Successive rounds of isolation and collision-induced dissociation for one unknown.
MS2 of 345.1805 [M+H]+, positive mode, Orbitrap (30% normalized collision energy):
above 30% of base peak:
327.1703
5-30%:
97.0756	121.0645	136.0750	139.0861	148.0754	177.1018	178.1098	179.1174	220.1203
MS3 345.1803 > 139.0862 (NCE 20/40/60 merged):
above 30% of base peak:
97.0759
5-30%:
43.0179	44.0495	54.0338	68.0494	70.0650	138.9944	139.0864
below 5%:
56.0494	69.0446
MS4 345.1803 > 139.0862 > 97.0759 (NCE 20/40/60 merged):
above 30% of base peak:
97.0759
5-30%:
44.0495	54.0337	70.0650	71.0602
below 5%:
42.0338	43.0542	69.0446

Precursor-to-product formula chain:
C19H25N2O4+ -(C12H14O3)-> C7H11N2O+ -(C2H2O)-> C5H9N2+
What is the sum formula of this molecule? C19H24N2O4. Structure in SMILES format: Cc1ccccc1OCC(=O)N1CCN(CC(O)c2ccco2)CC1.
